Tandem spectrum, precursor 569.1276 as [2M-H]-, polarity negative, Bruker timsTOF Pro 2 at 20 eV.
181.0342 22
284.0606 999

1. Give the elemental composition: C12H15NO5S
